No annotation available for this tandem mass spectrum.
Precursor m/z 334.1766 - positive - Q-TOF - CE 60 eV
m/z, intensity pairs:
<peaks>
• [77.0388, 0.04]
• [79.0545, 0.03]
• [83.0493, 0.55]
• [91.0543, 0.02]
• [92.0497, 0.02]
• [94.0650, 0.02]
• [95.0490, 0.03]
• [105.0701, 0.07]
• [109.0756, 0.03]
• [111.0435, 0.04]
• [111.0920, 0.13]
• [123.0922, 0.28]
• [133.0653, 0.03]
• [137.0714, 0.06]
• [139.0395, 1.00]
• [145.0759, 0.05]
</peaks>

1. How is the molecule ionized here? [M+H]+
2. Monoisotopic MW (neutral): 333.1689
3. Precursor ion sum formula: C17H24N3O4+
4. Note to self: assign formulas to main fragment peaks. 139.0395 C7H7O3+, 137.0714 C7H9N2O+, 123.0922 C7H11N2+, 111.0920 C6H11N2+, 83.0493 C5H7O+
5. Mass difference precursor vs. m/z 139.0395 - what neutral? C10H17N3O
6. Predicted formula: C17H23N3O4
7. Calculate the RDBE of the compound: 8
8. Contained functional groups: amide; alcohol; furan; pyrazole
9. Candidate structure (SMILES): Cc1cc(CO)oc1C(=O)NC1CCOC1c1c(C)nn(C)c1C
10. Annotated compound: 5-(hydroxymethyl)-3-methyl-N-[(2R,3S)-2-(1,3,5-trimethyl-1H-pyrazol-4-yl)oxolan-3-yl]furan-2-carboxamide
